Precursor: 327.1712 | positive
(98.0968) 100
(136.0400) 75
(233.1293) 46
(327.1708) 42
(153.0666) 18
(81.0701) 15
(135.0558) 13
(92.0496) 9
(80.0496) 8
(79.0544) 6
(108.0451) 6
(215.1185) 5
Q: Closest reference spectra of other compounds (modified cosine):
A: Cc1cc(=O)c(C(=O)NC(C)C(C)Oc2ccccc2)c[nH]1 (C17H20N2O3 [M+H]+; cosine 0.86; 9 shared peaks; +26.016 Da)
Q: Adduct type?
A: [M+H]+
Q: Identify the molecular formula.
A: C19H22N2O3
Q: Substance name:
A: 6-methyl-4-oxo-N-(2-phenoxycyclohexyl)-1,4-dihydropyridine-3-carboxamide
Q: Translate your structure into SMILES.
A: Cc1cc(=O)c(C(=O)NC2CCCCC2Oc2ccccc2)c[nH]1
Q: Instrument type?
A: Bruker timsTOF Pro 2
Q: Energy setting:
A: 20/40/60 eV combined
Q: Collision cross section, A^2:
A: 178.2
